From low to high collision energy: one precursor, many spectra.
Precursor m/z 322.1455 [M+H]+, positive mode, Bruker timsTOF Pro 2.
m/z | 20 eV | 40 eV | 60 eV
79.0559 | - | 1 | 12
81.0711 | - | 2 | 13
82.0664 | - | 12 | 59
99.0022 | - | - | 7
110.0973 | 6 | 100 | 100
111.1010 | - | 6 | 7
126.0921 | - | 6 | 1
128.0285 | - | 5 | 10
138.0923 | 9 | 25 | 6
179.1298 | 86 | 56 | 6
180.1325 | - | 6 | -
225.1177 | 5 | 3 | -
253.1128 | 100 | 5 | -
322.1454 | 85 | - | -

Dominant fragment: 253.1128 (C11H17N4OS+) at low energy, 110.0973 (C7H12N+) at high energy.
- Annotate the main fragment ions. 253.1128 C11H17N4OS+, 179.1298 C9H15N4+, 138.0923 C8H12NO+, 128.0285 C4H6N3S+, 110.0973 C7H12N+, 82.0664 C5H8N+, 81.0711 C6H9+, 79.0559 C6H7+
- Based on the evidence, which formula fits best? C13H19N7OS
- Predicted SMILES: Cc1nnc(NC(=O)CN2CCCCC2Cn2cncn2)s1
